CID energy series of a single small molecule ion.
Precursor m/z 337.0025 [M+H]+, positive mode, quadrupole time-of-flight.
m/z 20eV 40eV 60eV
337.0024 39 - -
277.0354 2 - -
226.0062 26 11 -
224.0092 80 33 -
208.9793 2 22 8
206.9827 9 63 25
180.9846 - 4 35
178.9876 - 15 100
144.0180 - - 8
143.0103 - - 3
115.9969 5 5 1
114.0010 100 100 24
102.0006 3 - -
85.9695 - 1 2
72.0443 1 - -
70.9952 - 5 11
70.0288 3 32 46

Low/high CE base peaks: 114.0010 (C4H4NOS+) / 178.9876 (C7H3ClF3+).
1. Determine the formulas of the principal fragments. 224.0092 C8H6ClF3NO+; 178.9876 C7H3ClF3+; 114.0010 C4H4NOS+
2. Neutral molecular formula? C12H8ClF3N2O2S
3. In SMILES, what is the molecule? O=C(NCc1csc(=O)[nH]1)c1cc(Cl)cc(C(F)(F)F)c1
4. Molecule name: 3-chloro-N-[(2-oxo-2,3-dihydro-1,3-thiazol-4-yl)methyl]-5-(trifluoromethyl)benzamide
